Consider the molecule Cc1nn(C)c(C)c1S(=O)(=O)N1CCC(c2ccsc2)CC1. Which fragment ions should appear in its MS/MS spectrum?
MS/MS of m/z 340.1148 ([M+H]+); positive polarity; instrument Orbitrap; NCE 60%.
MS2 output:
42.034 96
56.049 999
68.049 96
82.065 50
84.080 53
109.076 151
110.084 295
111.091 59
125.071 322
127.086 97
146.957 64
173.038 517
